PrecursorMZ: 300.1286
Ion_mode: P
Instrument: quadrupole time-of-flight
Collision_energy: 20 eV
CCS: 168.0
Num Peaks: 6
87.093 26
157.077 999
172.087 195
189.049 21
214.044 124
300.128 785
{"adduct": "[M+H]+", "neutral_mass": "299.1205", "formula": "C15H17N5S", "smiles": "CC(C)c1nsc(NCc2ccccc2-c2ncc[nH]2)n1"}
